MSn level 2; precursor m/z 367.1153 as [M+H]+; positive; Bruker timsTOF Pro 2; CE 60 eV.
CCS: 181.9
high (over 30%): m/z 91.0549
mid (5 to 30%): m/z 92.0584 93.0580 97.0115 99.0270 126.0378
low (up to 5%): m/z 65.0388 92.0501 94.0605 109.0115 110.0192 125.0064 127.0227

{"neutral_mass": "366.1072", "fragments": "126.0378 C6H8NS+, 93.0580 C6H7N+, 91.0549 C7H7+", "formula": "C17H22N2O3S2", "smiles": "C(CC)C(C(=O)NCCc1ccc(S(N)(=O)=O)s1)c1ccccc1"}
